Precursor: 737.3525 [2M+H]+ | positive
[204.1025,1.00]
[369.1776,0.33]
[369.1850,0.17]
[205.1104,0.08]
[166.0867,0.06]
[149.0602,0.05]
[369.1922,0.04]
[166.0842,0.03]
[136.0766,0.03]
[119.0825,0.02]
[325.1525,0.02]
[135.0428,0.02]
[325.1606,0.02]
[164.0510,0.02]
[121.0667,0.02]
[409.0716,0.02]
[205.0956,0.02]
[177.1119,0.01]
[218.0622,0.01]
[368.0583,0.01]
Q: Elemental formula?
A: C21H24N2O4
Q: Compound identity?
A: 2-ethoxy-N-[1-(2-ethyl-3-oxo-3,4-dihydro-2H-1,4-benzoxazin-7-yl)ethyl]benzamide
Q: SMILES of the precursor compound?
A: CCOc1ccccc1C(=O)NC(C)c1ccc2c(c1)OC(CC)C(=O)N2
Q: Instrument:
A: Bruker timsTOF Pro 2
Q: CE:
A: stepped 20/40/60 eV
Q: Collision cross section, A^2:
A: 262.4
